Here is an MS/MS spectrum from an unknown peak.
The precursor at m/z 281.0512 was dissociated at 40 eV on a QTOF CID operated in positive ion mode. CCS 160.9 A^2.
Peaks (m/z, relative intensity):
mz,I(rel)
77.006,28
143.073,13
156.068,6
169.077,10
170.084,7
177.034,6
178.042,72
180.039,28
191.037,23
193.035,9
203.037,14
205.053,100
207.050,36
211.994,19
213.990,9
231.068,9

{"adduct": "[M+H]+", "formula": "C13H13ClN2OS", "groups": "aniline nitrogen; benzene ring; pyridine; aryl chloride", "smiles": "O=S1CCN(c2ccnc3ccc(Cl)cc23)CC1", "name": "4-(6-chloroquinolin-4-yl)-1lambda4-thiomorpholin-1-one"}
